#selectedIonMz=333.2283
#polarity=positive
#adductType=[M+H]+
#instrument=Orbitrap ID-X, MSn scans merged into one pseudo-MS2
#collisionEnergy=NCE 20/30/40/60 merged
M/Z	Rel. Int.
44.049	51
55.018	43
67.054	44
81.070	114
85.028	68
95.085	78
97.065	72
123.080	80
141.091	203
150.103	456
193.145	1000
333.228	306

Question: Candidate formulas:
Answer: C18H28N4O2 (-0.6 ppm), C13H28F4N4O (+3.3 ppm), C17H32O6 (+3.4 ppm), C11H25FN10O (+4.0 ppm), C15H29FN4O3 (-4.0 ppm); 8 CHNOPSFCl formulas within 5 ppm
Question: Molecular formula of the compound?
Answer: C18H28N4O2
Question: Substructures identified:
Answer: amide; piperazine; pyrazole
Question: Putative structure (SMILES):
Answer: O=C(CCC1CCCCO1)N1CCN(c2cc(C3CC3)[nH]n2)CC1
